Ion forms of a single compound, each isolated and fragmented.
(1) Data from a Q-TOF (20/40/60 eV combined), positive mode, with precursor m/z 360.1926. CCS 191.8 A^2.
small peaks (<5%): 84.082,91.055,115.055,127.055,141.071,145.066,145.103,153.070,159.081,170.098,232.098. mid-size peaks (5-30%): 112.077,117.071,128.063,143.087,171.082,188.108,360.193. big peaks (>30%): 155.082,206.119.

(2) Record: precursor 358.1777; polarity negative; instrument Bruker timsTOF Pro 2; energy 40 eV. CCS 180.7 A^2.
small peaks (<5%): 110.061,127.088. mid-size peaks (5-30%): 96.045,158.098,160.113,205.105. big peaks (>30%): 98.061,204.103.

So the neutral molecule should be 359.1853 from 360.1926 as [M+H]+; 359.1850 from 358.1777 as [M-H]-.
FORMULA: C19H25N3O4
FRAGMENTS: from the [M-H]- precursor, 204.103 C12H14NO2-; 160.113 C11H14N-; 158.098 C11H12N-; 98.061 C5H8NO-; 96.045 C5H6NO-
SMILES: O=C(O)c1ccccc1C1CCN(C(=O)NCC2CCCNC2=O)CC1
